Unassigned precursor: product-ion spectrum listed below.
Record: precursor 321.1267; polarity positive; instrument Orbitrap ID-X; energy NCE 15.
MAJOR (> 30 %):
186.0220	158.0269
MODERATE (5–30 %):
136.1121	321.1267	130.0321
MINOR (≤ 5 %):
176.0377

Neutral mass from [M+H]+: 321.1267 - 1.0073 = 320.1194 Da.
Against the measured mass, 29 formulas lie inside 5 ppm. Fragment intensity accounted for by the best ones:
C16H20N2O3S -0.1 ppm, 100%
C14H14F2N6O -0.9 ppm, 94%
C13H21FN2O4S -3.7 ppm, 100%
C11H15F3N6O2 -4.5 ppm, 94%
Coverage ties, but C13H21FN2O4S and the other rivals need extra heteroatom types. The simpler C16H20N2O3S is right (-0.1 ppm; RDBE 8).
Observed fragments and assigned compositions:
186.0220 C7H8NO3S+, loss of C9H13N
158.0269 C6H8NO2S+, loss of C10H13NO
136.1121 C9H14N+, loss of C7H7NO3S
130.0321 C5H8NOS+, loss of C11H13NO2
Note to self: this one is Cc1cc(C)c(NC(=O)CN2C(=O)CSC(C)C2=O)c(C)c1, C16H20N2O3S.
